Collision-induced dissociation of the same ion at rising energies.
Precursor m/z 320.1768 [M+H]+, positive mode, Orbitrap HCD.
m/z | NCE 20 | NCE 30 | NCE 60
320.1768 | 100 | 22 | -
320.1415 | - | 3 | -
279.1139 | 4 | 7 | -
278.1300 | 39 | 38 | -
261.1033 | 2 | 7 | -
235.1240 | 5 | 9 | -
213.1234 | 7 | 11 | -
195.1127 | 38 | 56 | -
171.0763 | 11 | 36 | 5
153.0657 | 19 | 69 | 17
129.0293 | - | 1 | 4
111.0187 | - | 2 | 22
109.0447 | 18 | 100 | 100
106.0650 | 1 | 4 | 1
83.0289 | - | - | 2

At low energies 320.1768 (C17H23FN3O2+) dominates the spectrum; 109.0447 (C7H6F+) does so at high energies.
{"fragments": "278.1300 C14H17FN3O2+; 195.1127 C10H15N2O2+; 153.0657 C7H9N2O2+; 109.0447 C7H6F+", "formula": "C17H22FN3O2", "smiles": "Fc1ccc(CNC(=O)c2cn(CCC)nc2OCCC)cc1"}
